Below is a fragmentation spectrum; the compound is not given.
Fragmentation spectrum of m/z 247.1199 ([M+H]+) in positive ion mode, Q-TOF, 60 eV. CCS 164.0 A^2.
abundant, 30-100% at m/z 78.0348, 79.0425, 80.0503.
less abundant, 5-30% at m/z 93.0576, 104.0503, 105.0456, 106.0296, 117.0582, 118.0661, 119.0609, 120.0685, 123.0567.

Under [M+H]+, neutral M equals 247.1199 - 1.0073 = 246.1126 Da.
Candidates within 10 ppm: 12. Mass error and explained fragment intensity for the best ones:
C9H15FN4O3 -0.8 ppm, 82%
C10H19N2O3P -2.9 ppm, 82%
C12H14N4O2 +3.9 ppm, 100%
C7H15ClN8 +7.3 ppm, 85%
C9H18N4O2S -9.8 ppm, 79%
Fragments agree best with C12H14N4O2, which has 8 rings plus double bonds and a +3.9 ppm error.
Proposed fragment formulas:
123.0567 C6H7N2O+, loss of C6H8N2O
106.0296 C6H4NO+, loss of C6H11N3O
80.0503 C5H6N+, loss of C7H9N3O2
79.0425 C5H5N+, loss of C7H10N3O2
78.0348 C5H4N+, loss of C7H11N3O2
Suggested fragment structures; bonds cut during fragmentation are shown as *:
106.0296 *C(=O)c1cccnc1
80.0503 *c1cccnc1
79.0425 *c1cccnc1
78.0348 *c1cccnc1
All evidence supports C12H14N4O2 with the connectivity Cc1nc(C(C)(C)NC(=O)c2cccnc2)no1.
